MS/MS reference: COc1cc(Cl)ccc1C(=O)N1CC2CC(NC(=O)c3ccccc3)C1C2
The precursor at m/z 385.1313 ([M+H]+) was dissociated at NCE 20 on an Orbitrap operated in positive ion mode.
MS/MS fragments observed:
Ion m/z:
169.005; 186.032; 198.032; 243.113; 264.079; 385.131
RA:
0.588; 0.079; 0.179; 0.222; 0.700; 1.000
